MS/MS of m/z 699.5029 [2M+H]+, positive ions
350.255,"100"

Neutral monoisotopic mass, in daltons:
349.2478
What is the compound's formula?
C18H31N5O2
Interpreted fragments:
350.255 C18H32N5O2+
Instrument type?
Bruker timsTOF Pro 2
Collision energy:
20 eV
CCS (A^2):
264.3
